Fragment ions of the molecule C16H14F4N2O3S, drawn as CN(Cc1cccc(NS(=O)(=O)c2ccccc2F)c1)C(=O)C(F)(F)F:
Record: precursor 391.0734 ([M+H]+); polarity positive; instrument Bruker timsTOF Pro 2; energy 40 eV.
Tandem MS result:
#m/z|RelativeIntensity|Annotation
153.0706|42|
173.0771|100|
180.0820|87|C10H11FNO+
183.0613|56|C10H9F2O+
185.0643|42|
199.0807|25|
200.0875|74|
264.0493|37|C13H11FNO2S+
Ion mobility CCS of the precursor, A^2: 172.6
